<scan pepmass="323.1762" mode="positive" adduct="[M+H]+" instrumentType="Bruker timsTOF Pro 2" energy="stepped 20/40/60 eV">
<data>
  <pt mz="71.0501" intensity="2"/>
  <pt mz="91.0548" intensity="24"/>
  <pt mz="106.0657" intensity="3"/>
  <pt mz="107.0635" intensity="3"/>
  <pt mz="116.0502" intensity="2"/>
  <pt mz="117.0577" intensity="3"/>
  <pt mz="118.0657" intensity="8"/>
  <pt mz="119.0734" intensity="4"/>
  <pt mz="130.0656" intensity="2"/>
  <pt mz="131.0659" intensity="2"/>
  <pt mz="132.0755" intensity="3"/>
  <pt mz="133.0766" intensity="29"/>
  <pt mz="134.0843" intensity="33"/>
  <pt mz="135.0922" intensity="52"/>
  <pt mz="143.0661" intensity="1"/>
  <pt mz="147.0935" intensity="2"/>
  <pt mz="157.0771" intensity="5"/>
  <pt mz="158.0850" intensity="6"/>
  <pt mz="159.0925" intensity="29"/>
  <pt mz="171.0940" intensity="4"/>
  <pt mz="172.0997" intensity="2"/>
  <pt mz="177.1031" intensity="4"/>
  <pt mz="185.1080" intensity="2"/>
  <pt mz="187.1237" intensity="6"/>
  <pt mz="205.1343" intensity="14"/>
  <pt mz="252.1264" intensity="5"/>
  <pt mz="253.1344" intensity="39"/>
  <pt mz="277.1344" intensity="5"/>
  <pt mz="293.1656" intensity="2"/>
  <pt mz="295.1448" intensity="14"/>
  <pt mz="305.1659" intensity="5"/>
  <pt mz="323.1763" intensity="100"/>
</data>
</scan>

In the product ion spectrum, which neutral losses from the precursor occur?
C2H4 (ethylene) to 295.1448
Elemental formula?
C20H22N2O2
Predicted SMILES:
c1ccccc1CC(=O)N1CCc2ccc(NC3CCOC3)cc21
